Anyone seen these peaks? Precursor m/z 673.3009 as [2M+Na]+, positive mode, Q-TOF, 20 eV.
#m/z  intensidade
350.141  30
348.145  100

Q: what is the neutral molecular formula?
C16H24ClN3O2
Formula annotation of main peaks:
348.145 C16H24ClN3NaO2+
